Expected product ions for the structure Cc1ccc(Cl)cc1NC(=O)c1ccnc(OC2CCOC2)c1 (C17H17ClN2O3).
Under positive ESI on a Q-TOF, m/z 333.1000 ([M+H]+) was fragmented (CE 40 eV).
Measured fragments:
[263.0588,100](C13H12ClN2O2+) [245.0481,41](C13H10ClN2O+) [235.0639,15](C12H12ClN2O+) [227.0377,12](C13H8ClN2+) [210.0792,11](C13H10N2O+) [192.0679,8] [122.0241,32](C6H4NO2+) [112.0398,9] [95.0370,16] [94.0294,12](C5H4NO+) [78.0346,7](C5H4N+) [71.0497,6](C4H7O+)
Ion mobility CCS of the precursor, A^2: 180.3
